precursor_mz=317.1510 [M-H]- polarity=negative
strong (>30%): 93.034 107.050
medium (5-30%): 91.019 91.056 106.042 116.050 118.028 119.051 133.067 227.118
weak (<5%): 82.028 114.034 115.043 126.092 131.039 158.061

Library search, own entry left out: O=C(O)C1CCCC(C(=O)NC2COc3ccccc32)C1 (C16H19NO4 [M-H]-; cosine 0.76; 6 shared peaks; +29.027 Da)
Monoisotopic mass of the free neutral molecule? 318.1580
Deduce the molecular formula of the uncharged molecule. C17H22N2O4
Fragment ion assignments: 119.051 C8H7O-, 116.050 C8H6N-, 107.050 C7H7O-, 106.042 C7H6O-, 93.034 C6H5O-
What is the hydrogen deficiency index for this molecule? 8
SMILES: c12cccc(C(=O)O)c1OCCN(CC(=O)N1CCCCC1)C2
Instrument: Bruker timsTOF Pro 2
CE: 60 eV
CCS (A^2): 180.7
